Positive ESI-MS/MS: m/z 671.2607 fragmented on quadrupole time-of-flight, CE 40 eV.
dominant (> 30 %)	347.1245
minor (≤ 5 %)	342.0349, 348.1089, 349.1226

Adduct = [2M+Na]+
Formula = C15H21ClN4O2
Precursor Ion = C30H42Cl2N8NaO4+
Fragments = 347.1245 C15H21ClN4NaO2+
